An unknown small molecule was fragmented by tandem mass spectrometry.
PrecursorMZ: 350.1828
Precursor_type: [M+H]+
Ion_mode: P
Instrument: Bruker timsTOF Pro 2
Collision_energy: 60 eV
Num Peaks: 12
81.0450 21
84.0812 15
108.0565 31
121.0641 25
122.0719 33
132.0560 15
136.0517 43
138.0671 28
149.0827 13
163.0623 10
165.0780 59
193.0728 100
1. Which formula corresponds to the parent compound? C16H23N5O4
2. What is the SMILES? n1(C)cnc2c1c(=O)n(CC(=O)N1CCCC(OCC)C1)c(=O)n2C
